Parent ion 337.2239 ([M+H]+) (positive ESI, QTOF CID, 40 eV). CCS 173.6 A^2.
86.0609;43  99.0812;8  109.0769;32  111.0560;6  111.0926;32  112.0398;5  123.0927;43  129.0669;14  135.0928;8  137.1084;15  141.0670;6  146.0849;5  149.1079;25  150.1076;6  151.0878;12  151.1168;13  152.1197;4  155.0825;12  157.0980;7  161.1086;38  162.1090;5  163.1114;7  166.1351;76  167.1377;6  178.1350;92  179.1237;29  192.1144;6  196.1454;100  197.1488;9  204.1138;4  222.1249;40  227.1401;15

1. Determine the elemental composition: C17H28N4O3
2. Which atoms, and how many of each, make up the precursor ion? C17H29N4O3+
3. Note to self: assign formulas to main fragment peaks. 196.1454 C10H18N3O+, 178.1350 C10H16N3+, 166.1351 C9H16N3+, 123.0927 C7H11N2+, 86.0609 C4H8NO+
4. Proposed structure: Cc1nn(C)c(C)c1C1OCCC1NC(=O)NC(C)C1CCOC1
